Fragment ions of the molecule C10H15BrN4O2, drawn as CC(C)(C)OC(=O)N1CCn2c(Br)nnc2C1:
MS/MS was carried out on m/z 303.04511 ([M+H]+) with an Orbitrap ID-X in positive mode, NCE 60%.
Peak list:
44.04945 8
56.04939 54
113.04555 2
123.06641 11
124.07426 2
147.95042 9
159.95048 3
177.96117 22
202.99278 100
246.98268 13
